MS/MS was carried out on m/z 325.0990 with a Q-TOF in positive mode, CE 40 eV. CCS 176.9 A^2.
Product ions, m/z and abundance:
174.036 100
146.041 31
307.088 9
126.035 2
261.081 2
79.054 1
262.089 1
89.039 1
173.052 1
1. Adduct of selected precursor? [M+H]+
2. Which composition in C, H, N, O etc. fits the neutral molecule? C18H13FN2O3
3. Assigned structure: O=C(O)Cc1cccc(NC(=O)c2cc(F)cc3cccnc23)c1
4. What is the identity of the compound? 2-[3-(6-fluoroquinoline-8-amido)phenyl]acetic acid
